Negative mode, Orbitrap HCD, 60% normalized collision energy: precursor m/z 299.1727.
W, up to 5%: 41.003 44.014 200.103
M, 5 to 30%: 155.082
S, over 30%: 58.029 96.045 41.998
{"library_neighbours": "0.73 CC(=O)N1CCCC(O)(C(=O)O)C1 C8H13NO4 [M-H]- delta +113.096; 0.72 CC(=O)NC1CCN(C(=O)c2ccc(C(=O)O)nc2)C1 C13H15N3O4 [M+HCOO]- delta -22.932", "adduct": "[M-H]-", "candidate_formulas": "C13H24N4O4 (+0.7 ppm), C11H26F2N4OS (+1.5 ppm), C10H25FN4O5 (-3.1 ppm), C14H20N8 (-3.7 ppm), C16H23F3N2 (-4.5 ppm); 6 CHNOPSFCl formulas within 5 ppm", "formula": "C13H24N4O4", "smiles": "CCCCNC(=O)NC(=O)CN1CCCC(O)(C(N)=O)C1"}
